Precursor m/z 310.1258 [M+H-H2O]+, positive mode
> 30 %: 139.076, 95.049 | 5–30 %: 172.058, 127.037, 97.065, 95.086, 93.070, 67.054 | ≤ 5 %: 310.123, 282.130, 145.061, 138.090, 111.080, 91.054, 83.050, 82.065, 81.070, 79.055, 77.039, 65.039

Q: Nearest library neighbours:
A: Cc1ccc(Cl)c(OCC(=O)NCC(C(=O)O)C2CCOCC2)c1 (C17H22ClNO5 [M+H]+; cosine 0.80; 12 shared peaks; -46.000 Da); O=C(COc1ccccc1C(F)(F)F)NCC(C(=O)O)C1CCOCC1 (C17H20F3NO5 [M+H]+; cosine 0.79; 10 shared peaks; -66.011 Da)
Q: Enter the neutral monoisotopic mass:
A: 327.1282
Q: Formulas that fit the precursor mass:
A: C16H19F2NO4 (+2.7 ppm), C16H22FNO3S (-4.1 ppm), C19H18FNO3 (+6.2 ppm), C22H17NO2 (+9.7 ppm); 46 CHNOPSFCl formulas within 10 ppm
Q: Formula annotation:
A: C16H19F2NO4
Q: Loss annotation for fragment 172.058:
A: C8H10O2
Q: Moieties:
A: carboxylic acid; amide; benzene ring; aryl fluoride
Q: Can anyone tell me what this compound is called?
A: 3-[2-(2,4-difluorophenyl)acetamido]-2-(oxan-4-yl)propanoic acid
Q: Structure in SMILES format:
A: c1c(F)ccc(CC(=O)NCC(C(=O)O)C2CCOCC2)c1F
Q: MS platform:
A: Bruker timsTOF Pro 2
Q: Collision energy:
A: 20/40/60 eV combined
Q: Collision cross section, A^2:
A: 171.4
